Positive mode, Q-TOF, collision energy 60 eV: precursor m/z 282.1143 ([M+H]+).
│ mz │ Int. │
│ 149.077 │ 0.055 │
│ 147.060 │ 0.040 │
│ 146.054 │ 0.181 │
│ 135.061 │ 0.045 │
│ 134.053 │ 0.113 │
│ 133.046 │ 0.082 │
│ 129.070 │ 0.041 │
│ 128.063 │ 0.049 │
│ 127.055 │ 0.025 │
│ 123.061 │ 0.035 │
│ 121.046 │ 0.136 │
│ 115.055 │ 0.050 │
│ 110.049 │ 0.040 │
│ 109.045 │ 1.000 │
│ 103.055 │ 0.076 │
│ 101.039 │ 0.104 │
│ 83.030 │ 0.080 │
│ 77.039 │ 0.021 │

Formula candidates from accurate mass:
C14H16FNO4 (+2.4 ppm), C9H17ClFN5O2 (+5.5 ppm), C8H17FN5O3P (+6.1 ppm), C15H17F2NS (+7.3 ppm), C5H15F4N7S (+8.7 ppm); 25 CHNOPSFCl formulas within 10 ppm
Chemical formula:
C14H16FNO4
Indicative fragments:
109.045 = fluorobenzyl, 77.039 = phenyl
RDBE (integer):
7
SMILES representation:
O=C(O)CNC(=O)C1(c2cccc(F)c2)CCOCC1
